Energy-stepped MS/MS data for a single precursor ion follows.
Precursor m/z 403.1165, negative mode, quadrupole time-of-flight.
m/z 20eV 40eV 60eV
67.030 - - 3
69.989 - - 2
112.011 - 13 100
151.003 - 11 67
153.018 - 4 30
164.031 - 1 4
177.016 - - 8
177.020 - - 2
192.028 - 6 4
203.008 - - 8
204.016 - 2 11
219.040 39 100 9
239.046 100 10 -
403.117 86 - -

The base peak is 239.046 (C11H9F2N2S-) when the collision energy is low and 112.011 (C4H4N2S-) when it is high.
1. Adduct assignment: [M-H]-
2. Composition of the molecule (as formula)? C18H18F2N6OS
3. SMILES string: O=C(NCc1nnc2n1CCC2)Nc1nc(C)c(Cc2ccc(F)cc2F)s1
